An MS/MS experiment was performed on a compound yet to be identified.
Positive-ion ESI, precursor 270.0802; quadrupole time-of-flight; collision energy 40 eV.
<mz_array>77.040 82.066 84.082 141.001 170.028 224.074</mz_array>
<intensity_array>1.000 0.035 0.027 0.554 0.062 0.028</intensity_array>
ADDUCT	[M+H]+
NEUTRAL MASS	269.0722
PRECURSOR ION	C12H16NO4S+
FORMULA	C12H15NO4S
GROUPS	carboxylic acid, sulfonamide, benzene ring, piperidine
SMILES	O=C(O)C1CCCN(S(=O)(=O)c2ccccc2)C1
